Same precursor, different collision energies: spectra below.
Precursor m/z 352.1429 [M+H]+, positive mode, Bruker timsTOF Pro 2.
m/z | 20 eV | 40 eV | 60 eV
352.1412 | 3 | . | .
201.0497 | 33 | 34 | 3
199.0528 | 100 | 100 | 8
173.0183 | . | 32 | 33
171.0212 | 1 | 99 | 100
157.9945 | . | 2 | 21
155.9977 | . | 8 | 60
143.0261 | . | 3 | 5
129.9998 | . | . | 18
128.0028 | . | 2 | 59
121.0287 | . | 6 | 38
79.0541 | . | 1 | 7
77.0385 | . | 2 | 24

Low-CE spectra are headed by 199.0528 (C10H12ClO2+); high-CE spectra are headed by 171.0212 (C8H8ClO2+).
Give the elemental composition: C17H22ClN3O3
Candidate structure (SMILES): CCOc1cc(CNC2CC(O)C2n2cccn2)cc(Cl)c1OC
